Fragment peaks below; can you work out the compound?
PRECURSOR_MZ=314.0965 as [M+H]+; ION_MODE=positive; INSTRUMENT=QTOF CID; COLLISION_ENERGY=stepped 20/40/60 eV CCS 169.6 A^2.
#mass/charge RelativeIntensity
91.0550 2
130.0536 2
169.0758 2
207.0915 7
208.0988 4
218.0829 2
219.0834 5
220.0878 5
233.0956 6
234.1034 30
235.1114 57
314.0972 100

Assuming [M+H]+, what neutral mass results? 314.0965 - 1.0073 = 313.0892 Da.
formula_candidates=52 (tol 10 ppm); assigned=C16H15N3O2S; error=+2.3 ppm; rdbe=11
Product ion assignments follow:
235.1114 C15H13N3+, loss of CH3O2S
234.1034 C15H12N3+, loss of CH4O2S
233.0956 C15H11N3+, loss of CH5O2S
220.0878 C14H10N3+, loss of C2H6O2S
Portions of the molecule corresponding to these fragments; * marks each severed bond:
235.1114 *c1ccc2ncnc(Nc3cccc(C)c3)c2c1
234.1034 *c1ccc2ncnc(Nc3cccc(C)c3)c2c1
233.0956 *c1ccc2ncnc(Nc3cccc(C)c3)c2c1
220.0878 *c1cccc(Nc2ncnc3ccc(*)cc23)c1
Spectrum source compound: n1cnc(Nc2cccc(C)c2)c2cc(S(C)(=O)=O)ccc12, C16H15N3O2S.
